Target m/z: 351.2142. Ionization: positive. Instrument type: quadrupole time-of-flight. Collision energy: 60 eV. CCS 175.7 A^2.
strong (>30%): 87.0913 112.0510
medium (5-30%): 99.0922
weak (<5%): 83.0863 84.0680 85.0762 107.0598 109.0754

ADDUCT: [M+H]+
NEUTRAL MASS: 350.2066
FORMULA: C16H26N6O3
SMILES: O=c1n(C)cnn1CC(=O)N1CCN(C(=O)NC2CCCCC2)CC1
